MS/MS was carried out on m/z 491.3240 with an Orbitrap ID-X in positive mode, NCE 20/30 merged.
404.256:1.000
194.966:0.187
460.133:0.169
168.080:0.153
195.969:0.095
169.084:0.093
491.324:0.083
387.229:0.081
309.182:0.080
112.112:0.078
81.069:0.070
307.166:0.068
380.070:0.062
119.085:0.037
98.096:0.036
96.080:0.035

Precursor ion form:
[M+H]+
Formula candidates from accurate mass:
C23H43FN4O6 (+0.1 ppm), C27H38N8O (-0.3 ppm), C26H42F4N2O2 (-3.1 ppm), C25H43N6O2P (-3.6 ppm), C15H42N10O8 (-4.0 ppm); 46 CHNOPSFCl formulas within 5 ppm
Q: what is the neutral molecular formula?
C27H38N8O
Elemental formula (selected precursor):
C27H39N8O+
Structure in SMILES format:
NC1CCC(Nc2nc(Nc3ccc(CN4CCOCC4)cc3)c3ncn(C4CCCC4)c3n2)CC1
Library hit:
FLT3-IN-3
